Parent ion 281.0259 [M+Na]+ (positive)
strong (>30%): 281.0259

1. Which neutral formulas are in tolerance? C9H5F3N4O2 (+0.8 ppm), C14H8ClFN2 (+2.6 ppm), C9H13F3OS2 (+2.7 ppm), C12H7FN4S (-3.4 ppm); 15 CHNOPSFCl formulas within 5 ppm
2. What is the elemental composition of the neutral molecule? C9H5F3N4O2
3. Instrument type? Orbitrap ID-X
4. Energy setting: stepped or merged NCE 20/30/60
